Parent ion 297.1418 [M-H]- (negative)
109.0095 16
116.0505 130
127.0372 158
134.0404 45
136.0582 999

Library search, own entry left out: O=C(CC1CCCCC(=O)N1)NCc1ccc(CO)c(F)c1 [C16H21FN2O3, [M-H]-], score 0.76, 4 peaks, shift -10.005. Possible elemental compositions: C15H20F2N2O2 (-0.7 ppm), C9H22N4O7 (+0.8 ppm), C11H27N2O3PS (+3.6 ppm), C13H19F5N2 (+7.5 ppm), C13H28ClO3P (+8.8 ppm); 27 CHNOPSFCl formulas within 10 ppm. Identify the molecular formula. C15H20F2N2O2. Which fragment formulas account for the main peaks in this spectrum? 134.0404 C8H5FN-; 127.0372 C7H5F2-; 116.0505 C8H6N-. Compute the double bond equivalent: 6. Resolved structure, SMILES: c1(C(F)F)ccc(CNC(=O)NC2CCOC2(C)C)cc1. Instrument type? Bruker timsTOF Pro 2. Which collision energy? 40 eV. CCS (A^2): 174.3.
